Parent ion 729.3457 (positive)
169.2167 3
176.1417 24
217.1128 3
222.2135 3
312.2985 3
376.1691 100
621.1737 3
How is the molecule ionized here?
[2M+Na]+
Which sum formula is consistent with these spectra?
C17H27N3O3S
Canonical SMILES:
Cc1cc(NC(=O)CCC2CCCCC2)n(C2CCS(=O)(=O)C2)n1
Which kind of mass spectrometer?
Bruker timsTOF Pro 2
CE:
40 eV
Collision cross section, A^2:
265.1
